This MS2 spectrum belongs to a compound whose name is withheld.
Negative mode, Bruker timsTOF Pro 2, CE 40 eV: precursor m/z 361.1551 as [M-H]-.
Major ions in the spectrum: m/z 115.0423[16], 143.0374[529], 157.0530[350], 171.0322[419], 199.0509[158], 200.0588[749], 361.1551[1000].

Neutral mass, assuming [M-H]-: 361.1551 + 1.0073 = 362.1624 Da.
At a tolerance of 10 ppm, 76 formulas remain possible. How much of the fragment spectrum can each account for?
C16H23N6O2P +1.0 ppm, 100%
C22H22N2O3 -1.8 ppm, 100%
C15H19FN8O2 +2.4 ppm, 100%
C19H23FN2O4 -5.0 ppm, 100%
Candidate C22H22N2O3 preferred (-1.8 ppm, RDBE 13); candidates such as C16H23N6O2P achieve the same coverage only with more heteroatom kinds.
Main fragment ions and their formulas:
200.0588 C11H8N2O2-, loss of C11H13O
199.0509 C11H7N2O2-, loss of C11H14O
171.0322 C10H5NO2-, loss of C12H16NO
157.0530 C10H7NO-, loss of C12H14NO2
143.0374 C9H5NO-, loss of C13H16NO2
Fragment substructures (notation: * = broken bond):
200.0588 *CNC(=O)c1c[nH]c2ccccc2c1=O
199.0509 *CNC(=O)c1c[nH]c2ccccc2c1=O
171.0322 *C(=O)c1c[nH]c2ccccc2c1=O
143.0374 *c1c[nH]c2ccccc2c1=O
Identity: 4-oxo-N-[(4-phenyloxan-4-yl)methyl]-1,4-dihydroquinoline-3-carboxamide, C22H22N2O3, structure O=C(NCC1(c2ccccc2)CCOCC1)c1c[nH]c2ccccc2c1=O.
